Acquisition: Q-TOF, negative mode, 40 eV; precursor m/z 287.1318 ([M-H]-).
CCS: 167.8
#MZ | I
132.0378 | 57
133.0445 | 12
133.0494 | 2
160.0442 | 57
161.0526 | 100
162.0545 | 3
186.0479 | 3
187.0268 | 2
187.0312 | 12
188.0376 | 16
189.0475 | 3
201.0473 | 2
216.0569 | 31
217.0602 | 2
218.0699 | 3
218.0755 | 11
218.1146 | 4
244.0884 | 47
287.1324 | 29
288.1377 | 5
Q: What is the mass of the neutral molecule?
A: 288.1386
Q: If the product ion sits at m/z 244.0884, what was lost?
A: C2H5N
Q: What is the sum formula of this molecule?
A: C15H17FN4O
Q: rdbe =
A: 9
Q: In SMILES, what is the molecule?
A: CN(C(=O)c1c[nH]nc1-c1ccc(F)cc1)C1CCNC1
Q: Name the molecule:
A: 3-(4-fluorophenyl)-N-methyl-N-(pyrrolidin-3-yl)-1H-pyrazole-4-carboxamide
